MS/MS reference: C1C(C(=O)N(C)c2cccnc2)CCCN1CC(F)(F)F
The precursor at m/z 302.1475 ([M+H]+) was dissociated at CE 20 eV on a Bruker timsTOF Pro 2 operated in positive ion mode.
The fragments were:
109.077 = 71, 166.085 = 73 C7H11F3N+, 192.064 = 3 C8H9F3NO+, 194.079 = 18 C8H11F3NO+, 302.148 = 100 C14H19F3N3O+
